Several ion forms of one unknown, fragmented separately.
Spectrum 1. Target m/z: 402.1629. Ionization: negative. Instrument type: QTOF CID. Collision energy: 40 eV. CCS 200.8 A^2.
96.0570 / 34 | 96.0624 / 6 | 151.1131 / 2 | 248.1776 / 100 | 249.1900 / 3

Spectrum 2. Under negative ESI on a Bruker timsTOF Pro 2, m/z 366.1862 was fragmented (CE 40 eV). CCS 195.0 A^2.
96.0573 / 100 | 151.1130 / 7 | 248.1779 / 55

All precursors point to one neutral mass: 367.1935 from 402.1629 as [M+Cl]-; 367.1935 from 366.1862 as [M-H]-.
Question: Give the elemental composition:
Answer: C18H29N3O3S
Question: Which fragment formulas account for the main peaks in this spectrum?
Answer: from the [M-H]- precursor, 248.1779 C14H22N3O-; 151.1130 C10H15O-; 96.0573 C4H6N3-
Question: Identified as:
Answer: 4-cyclohexyl-N-[1-(1,1-dioxo-1lambda6-thiolan-3-yl)-3-methyl-1H-pyrazol-5-yl]butanamide
Question: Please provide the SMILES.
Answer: Cc1cc(NC(=O)CCCC2CCCCC2)n(C2CCS(=O)(=O)C2)n1
